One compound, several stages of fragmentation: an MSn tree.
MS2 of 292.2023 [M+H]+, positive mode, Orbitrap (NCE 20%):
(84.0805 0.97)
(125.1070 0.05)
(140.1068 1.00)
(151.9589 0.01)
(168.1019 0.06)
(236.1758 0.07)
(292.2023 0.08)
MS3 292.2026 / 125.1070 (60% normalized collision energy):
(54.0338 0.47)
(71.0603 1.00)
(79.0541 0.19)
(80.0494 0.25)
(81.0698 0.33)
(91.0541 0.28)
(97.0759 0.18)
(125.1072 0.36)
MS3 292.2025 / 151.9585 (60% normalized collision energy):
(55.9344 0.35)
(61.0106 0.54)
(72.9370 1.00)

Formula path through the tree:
C16H26N3O2+, minus C9H13NO2 gives C7H13N2+
FORMULA: C16H25N3O2
SMILES: CCC(=O)N1CCCCC1c1nc(C2CCCCC2)no1
NAME: 1-[2-(3-cyclohexyl-1,2,4-oxadiazol-5-yl)piperidin-1-yl]propan-1-one
